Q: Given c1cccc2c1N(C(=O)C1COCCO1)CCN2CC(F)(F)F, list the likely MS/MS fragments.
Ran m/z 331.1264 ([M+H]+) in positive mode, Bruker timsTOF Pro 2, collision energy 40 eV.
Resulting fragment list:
ABUNDANT (> 30 %) at m/z 87.0441 [C4H7O2+], 134.0843 [C8H10N2+].
LESS ABUNDANT (5–30 %) at m/z 133.0763 [C8H9N2+], 145.0531, 147.0921 [C9H11N2+], 158.0843 [C10H10N2+], 215.0785 [C10H10F3N2+], 216.0868, 217.0948 [C10H12F3N2+], 241.0949 [C12H12F3N2+], 269.0896 [C13H12F3N2O+].
LOW ABUNDANCE (≤ 5 %) at m/z 170.0606.
CCS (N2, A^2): 165.5
